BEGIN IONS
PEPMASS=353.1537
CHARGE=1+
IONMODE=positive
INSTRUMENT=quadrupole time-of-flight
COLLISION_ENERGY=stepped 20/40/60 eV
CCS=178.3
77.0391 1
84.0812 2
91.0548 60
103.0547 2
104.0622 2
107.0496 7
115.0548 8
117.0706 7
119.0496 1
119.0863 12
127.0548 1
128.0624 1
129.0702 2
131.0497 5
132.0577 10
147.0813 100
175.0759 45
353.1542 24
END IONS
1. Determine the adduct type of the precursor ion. [M+H]+
2. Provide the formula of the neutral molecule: C17H24N2O4S
3. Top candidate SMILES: COc1ccccc1C1(C(=O)NC2CCN(S(C)(=O)=O)CC2)CC1
